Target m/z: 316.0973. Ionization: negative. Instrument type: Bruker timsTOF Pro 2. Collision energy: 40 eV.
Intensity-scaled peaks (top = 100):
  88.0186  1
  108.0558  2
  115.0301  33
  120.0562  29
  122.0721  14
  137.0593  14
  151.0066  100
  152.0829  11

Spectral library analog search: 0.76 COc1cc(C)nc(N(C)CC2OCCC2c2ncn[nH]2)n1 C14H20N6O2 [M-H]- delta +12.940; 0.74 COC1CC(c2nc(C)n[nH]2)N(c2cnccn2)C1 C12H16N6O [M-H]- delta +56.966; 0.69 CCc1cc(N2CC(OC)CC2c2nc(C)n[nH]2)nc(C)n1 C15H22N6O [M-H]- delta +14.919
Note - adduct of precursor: [M-H]-
What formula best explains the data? C15H16ClN5O
Fragmentation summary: 152.0829 C7H10N3O-; 151.0066 C7H4ClN2-; 122.0721 C6H8N3-; 120.0562 C6H6N3-; 115.0301 C7H3N2-
Candidate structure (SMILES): COC1CC(c2nc(C)n[nH]2)N(c2ccc(C#N)c(Cl)c2)C1
